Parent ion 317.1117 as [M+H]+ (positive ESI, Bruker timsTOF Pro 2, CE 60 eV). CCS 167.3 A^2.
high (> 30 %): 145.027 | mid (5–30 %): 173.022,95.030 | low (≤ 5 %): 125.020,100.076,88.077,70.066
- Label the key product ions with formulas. 173.022 C8H4F3O+, 145.027 C7H4F3+, 88.077 C4H10NO+
- Suggest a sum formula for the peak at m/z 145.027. C7H4F3+
- For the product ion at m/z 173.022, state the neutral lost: C6H12N2O2
- Give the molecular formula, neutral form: C14H15F3N2O3
- Proposed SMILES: CC1(O)CN(C(=O)CNC(=O)c2ccccc2C(F)(F)F)C1
